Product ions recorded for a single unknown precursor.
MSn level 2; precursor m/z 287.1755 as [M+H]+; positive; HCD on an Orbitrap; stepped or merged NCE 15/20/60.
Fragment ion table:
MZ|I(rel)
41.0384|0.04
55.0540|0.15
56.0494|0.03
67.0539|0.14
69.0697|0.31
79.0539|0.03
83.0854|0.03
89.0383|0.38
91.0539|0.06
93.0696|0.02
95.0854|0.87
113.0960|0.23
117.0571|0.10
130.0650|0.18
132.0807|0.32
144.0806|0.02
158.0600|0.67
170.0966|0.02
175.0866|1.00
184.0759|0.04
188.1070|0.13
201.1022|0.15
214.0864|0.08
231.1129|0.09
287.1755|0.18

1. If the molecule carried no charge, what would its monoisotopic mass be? 286.1681
2. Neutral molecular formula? C17H22N2O2
3. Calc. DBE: 8
4. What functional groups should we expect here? amide, benzene ring, indole
5. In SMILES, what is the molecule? c1cccc2cc(C(=O)NC3CCOC(C)(C)C3)n(C)c12
6. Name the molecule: N-(2,2-dimethyltetrahydro-2H-pyran-4-yl)-1-methyl-1H-indole-2-carboxamide
